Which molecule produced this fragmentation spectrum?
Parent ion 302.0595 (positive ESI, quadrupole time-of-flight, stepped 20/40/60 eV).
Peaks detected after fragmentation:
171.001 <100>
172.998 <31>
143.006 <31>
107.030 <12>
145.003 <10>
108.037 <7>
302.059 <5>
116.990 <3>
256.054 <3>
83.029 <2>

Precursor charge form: [M+H]+
Formula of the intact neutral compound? C13H13ClFNO4
Deduced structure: Cc1cc(C(=O)N2CCOC(C(=O)O)C2)c(Cl)cc1F
